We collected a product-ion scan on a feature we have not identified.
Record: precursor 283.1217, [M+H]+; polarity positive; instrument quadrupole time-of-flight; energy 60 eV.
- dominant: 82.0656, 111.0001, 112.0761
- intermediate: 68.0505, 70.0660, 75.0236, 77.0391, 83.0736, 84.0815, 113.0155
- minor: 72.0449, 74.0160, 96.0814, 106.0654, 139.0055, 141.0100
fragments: 112.0761 C6H10NO+, 111.0001 C6H4Cl+, 84.0815 C5H10N+, 83.0736 C5H9N+, 82.0656 C5H8N+
formula: C14H19ClN2O2
rdbe: 6
groups: amide, secondary amine, benzene ring, pyrrolidine, aryl chloride
smiles: c1cc(Cl)ccc1OCC(=O)N1CCC(CNC)C1
